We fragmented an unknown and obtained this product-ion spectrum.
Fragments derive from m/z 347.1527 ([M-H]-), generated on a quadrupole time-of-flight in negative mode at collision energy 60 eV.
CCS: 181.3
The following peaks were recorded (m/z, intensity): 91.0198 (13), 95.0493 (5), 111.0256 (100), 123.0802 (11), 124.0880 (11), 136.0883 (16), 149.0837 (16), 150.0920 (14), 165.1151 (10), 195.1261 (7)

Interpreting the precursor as [M-H]- gives M = 347.1527 + 1.0073, i.e. 348.1600 Da.
58 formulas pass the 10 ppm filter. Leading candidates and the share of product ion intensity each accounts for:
C17H21FN4O3 +0.6 ppm, 100%
C18H25N2O3P -0.9 ppm, 100%
C13H20N10S +1.9 ppm, 100%
C20H20N4O2 +3.9 ppm, 100%
C15H21ClN8 +6.3 ppm, 100%
Equal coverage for C17H21FN4O3 and C13H20N10S in the MS/MS; the formula we report is C17H21FN4O3 (+0.6 ppm, RDBE 9).
Consistent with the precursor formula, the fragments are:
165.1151 C8H13N4-, loss of C9H7FO3
150.0920 C9H12NO-, loss of C8H8FN3O2
149.0837 C7H9N4-, loss of C10H11FO3
136.0883 C7H10N3-, loss of C10H10FNO3
124.0880 C6H10N3-, loss of C11H10FNO3
111.0256 C6H4FO-, loss of C11H16N4O2
95.0493 C6H7O-, loss of C11H13FN4O2
Structure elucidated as Fc1ccccc1OCC(=O)N1CCOC(c2nc(CCC)n[nH]2)C1; its formula is C17H21FN4O3.
